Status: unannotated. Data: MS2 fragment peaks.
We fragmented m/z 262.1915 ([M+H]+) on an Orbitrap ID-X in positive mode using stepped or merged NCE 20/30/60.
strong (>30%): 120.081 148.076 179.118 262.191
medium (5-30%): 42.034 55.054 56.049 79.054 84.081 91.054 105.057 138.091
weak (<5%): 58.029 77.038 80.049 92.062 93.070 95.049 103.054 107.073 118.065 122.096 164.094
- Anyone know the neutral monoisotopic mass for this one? 261.1841
- Give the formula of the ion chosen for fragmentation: C15H24N3O+
- Product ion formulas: 179.118 C10H15N2O+; 148.076 C9H10NO+; 120.081 C8H10N+; 84.081 C5H10N+; 42.034 C2H4N+
- Fragment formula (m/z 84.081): C5H10N+
- Neutral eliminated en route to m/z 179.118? C5H9N
- Diagnostic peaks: 84.081 = tetrahydropyridinium (piperidine type)
- Candidate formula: C15H23N3O
- Calculate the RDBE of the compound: 6
- Substructure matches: amide; secondary amine; aniline nitrogen; benzene ring; piperidine
- Inferred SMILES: CN(C)c1cccc(C(=O)N(C)C2CCNCC2)c1
